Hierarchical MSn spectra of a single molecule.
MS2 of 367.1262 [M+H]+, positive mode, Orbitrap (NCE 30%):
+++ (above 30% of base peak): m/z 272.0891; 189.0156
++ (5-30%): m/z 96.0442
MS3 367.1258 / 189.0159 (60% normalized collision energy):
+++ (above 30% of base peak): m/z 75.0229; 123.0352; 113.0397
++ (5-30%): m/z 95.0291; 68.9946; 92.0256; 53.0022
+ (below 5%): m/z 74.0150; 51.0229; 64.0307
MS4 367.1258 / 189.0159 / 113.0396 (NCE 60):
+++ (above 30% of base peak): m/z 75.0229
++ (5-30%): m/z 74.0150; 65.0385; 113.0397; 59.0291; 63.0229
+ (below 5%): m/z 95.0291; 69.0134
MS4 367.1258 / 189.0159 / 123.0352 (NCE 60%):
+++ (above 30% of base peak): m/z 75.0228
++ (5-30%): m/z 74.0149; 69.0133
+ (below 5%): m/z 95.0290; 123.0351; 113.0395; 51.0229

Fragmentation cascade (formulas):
C18H18F3N2O3+, minus C10H14N2O gives C8H4F3O2+
1. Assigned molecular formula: C18H17F3N2O3
2. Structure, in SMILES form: O=C(c1ccc(OC(F)(F)F)cc1)N1CCCC(Oc2ccncc2)C1
